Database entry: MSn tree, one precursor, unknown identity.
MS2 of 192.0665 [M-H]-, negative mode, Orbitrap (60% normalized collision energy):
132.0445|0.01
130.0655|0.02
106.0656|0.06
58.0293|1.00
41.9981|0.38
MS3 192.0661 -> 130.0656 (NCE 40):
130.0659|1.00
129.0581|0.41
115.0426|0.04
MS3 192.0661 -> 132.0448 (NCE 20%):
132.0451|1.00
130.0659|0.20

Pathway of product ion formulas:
C10H10NO3- -(CH2O3)-> C9H8N-
C10H10NO3- -(C2H4O2)-> C8H6NO-
{"formula": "C10H11NO3", "smiles": "CC(=O)Nc1cc(C(=O)O)ccc1C", "name": "3-acetamido-4-methylbenzoic acid"}
